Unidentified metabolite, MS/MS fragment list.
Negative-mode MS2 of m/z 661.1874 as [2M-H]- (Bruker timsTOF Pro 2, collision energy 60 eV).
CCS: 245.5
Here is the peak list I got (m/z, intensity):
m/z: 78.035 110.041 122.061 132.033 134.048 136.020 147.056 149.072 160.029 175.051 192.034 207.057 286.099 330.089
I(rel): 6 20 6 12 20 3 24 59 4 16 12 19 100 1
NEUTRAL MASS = 331.0968
FORMULA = C16H14FN3O4
SMILES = CN(CC(=O)Nc1cccc(F)c1)C(=O)c1ccc(C(=O)O)nc1
